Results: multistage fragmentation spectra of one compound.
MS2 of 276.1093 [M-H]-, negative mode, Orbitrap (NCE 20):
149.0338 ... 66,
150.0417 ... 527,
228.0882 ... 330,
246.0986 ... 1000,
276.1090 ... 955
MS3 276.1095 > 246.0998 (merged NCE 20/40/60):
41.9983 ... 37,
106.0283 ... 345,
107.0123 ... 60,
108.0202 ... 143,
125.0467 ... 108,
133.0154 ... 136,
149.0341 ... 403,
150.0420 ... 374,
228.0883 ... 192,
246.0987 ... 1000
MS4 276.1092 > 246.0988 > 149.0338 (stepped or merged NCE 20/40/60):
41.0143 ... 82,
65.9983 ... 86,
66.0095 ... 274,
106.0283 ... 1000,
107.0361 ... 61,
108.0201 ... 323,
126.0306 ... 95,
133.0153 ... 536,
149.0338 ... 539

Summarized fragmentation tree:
C12H14N5O3- -(CH2O)-> C11H12N5O2- -(C6H9O)-> C5H3N5O-
1. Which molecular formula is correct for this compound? C12H15N5O3
2. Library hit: Entecavir
3. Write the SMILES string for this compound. C=C1C(CO)C(O)CC1n1cnc2c(=O)nc(N)[nH]c21
